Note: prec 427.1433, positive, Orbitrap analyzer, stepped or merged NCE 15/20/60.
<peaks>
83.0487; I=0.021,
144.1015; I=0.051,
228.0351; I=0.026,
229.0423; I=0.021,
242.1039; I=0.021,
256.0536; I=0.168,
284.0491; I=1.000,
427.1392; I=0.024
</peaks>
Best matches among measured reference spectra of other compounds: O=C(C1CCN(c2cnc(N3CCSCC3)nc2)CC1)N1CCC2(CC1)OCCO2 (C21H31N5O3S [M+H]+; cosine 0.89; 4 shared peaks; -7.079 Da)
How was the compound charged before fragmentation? [M+H]+
Formula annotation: C21H22N4O4S
Annotate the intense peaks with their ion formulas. 284.0491 C14H10N3O2S+, 256.0536 C13H10N3OS+, 144.1015 C7H14NO2+
Q: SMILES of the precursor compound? O1CCOC12CCN(C(=O)Cn1nc(C)c3sc(-c4ccccc4)nc3c1=O)CC2
